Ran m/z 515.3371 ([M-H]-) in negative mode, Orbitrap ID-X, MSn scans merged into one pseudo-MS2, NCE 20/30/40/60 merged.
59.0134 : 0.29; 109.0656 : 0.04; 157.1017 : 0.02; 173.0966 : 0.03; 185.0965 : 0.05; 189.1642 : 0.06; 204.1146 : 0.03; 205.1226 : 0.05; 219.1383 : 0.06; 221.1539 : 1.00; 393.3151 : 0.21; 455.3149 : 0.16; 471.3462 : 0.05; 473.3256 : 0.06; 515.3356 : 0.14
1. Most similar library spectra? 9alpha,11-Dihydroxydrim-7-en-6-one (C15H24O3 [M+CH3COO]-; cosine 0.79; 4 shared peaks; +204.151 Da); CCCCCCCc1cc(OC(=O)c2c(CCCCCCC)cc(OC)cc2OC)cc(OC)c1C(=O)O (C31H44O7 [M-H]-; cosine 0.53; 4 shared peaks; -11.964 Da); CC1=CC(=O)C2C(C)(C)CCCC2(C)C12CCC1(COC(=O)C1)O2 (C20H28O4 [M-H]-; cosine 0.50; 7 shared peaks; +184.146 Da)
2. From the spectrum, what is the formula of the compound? C31H48O6
3. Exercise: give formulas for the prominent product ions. 455.3149 C29H43O4-; 393.3151 C28H41O-; 221.1539 C14H21O2-; 189.1642 C14H21-; 59.0134 C2H3O2-
4. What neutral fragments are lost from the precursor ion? C2H4O2 (acetic acid) to 455.3149
5. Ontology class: Steroids and steroid derivatives / Steroid esters
6. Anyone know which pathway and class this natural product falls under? Terpenoids; Triterpenoids
7. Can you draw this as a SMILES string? CC(=O)OC1CC2(C)C(CC(O)C3C4(C)CCC(O)C(C)C4CCC32C)C1=C(CCC=C(C)C)C(=O)O
8. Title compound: fusidic acid
